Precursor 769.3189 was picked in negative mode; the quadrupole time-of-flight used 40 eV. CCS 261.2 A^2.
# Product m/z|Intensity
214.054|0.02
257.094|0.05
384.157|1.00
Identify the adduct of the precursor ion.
[2M-H]-
Molecular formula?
C20H23N3O5
Fragment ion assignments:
384.157 C20H22N3O5-; 257.094 C14H13N2O3-
Annotation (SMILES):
CN(CC(=O)O)CC1CN(C(=O)c2ccc(Oc3cccnc3)cc2)CCO1
